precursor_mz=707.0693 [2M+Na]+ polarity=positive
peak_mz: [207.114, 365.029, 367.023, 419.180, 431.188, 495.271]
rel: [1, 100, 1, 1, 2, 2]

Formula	C13H9F3N4O2S
Instrument	Bruker timsTOF Pro 2
Collision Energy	20/40/60 eV combined
Ccs	259.2
